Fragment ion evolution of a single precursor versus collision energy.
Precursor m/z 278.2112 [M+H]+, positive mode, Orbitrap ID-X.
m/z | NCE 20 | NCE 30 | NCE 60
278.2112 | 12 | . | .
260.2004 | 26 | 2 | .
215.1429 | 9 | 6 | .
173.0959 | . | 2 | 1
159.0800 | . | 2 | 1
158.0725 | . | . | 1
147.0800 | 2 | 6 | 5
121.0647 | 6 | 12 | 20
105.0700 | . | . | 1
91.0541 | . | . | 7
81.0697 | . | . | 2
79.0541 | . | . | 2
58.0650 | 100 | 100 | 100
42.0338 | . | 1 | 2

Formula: C17H27NO2
Class: Phenol ethers / Anisoles
Smiles: COc1ccc(C(CN(C)C)C2(O)CCCCC2)cc1
Name: venlafaxine
